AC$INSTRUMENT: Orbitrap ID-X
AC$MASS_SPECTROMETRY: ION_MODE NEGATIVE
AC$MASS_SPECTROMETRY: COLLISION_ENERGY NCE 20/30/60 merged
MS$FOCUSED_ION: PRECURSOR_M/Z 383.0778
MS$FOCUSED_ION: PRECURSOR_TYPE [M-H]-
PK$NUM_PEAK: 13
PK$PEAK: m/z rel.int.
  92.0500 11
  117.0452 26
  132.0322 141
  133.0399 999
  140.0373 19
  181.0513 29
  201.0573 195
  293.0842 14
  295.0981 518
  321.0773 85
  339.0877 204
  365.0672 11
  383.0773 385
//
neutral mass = 384.0870
fragments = 339.0877 C17H12FN4O3-; 321.0773 C17H10FN4O2-; 295.0981 C16H12FN4O-
formula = C18H13FN4O5
smiles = O=C(O)c1ccc(Nc2nc(Nc3ccc(O)c(C(=O)O)c3)ncc2F)cc1
